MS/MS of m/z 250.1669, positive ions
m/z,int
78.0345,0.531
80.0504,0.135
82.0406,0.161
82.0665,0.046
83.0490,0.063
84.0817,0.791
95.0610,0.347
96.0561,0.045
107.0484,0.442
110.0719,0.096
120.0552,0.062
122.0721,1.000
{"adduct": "[M+H]+", "formula": "C12H19N5O", "fragments": "122.0721 C6H8N3+; 120.0552 C6H6N3+; 96.0561 C4H6N3+; 84.0817 C5H10N+; 82.0665 C5H8N+; 80.0504 C5H6N+", "rdbe": "6", "smiles": "CN(C)CC1CCN(c2ccc(C(N)=O)nn2)C1", "instrument": "Bruker timsTOF Pro 2", "collision_energy": "60 eV", "ccs": "161.7"}
